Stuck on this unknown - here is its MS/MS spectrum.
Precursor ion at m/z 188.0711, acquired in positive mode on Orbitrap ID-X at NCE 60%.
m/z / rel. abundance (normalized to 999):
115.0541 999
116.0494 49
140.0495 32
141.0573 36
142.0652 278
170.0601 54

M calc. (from [M+H]+): 188.0711 - 1.0073 = 187.0638 Da
Only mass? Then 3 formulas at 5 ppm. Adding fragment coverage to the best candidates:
C6H12F3NS -2.3 ppm, 0%
C11H9NO2 +2.6 ppm, 100%
C8H10FNO3 -3.5 ppm, 0%
Second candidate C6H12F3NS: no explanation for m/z 142.0652. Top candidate C11H9NO2: C10H8N+.
The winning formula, C11H9NO2, shows a +2.6 ppm deviation and RDBE 8.
Top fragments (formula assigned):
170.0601 C11H8NO+, loss of water (H2O)
142.0652 C10H8N+, loss of formic acid (or H2O + CO) (CH2O2)
141.0573 C10H7N+, loss of CH3O2
140.0495 C10H6N+, loss of CH4O2
Explained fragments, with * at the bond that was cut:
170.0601 *C(=O)c1cccc2ccc(C)nc12
142.0652 *c1cccc2ccc(C)nc12
141.0573 *c1cccc2ccc(C)nc12
140.0495 *c1cccc2ccc(C)nc12
These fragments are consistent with 2-methylquinoline-8-carboxylic Acid, C11H9NO2 (Cc1ccc2cccc(C(=O)O)c2n1).
